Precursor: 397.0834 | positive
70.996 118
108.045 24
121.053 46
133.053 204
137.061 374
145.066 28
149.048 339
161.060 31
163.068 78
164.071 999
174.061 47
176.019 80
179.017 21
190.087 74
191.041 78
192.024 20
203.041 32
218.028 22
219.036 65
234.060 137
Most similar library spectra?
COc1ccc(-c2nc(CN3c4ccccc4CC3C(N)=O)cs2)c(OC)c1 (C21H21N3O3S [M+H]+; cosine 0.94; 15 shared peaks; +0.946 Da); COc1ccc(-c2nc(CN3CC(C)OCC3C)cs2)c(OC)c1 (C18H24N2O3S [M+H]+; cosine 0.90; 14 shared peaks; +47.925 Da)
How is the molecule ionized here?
[M+H]+
Possible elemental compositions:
C18H15F3N2O3S (+1.5 ppm), C10H21ClN2O12 (-5.5 ppm), C19H14FN4O3P (-6.6 ppm); 223 CHNOPSFCl formulas within 10 ppm
Candidate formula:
C18H15F3N2O3S
What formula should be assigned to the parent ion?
C18H16F3N2O3S+
What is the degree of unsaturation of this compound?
11
What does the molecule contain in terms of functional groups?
methoxy; benzene ring; pyridine; thiazole; trifluoromethyl
Proposed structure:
c1cc(C(F)(F)F)cn(Cc2csc(-c3ccc(OC)cc3OC)n2)c1=O
MS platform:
Bruker timsTOF Pro 2
Collision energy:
60 eV
CCS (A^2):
185.0
